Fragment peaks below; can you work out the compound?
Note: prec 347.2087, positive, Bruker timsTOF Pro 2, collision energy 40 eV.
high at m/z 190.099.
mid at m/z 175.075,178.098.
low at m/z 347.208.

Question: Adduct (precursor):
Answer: [M+H]+
Question: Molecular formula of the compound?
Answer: C18H26N4O3
Question: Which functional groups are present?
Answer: amide, pyridine, pyrazole
Question: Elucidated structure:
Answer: Cc1nc2c(c(C)c1CNC(=O)COC1CCCCC1)c(=O)[nH]n2C
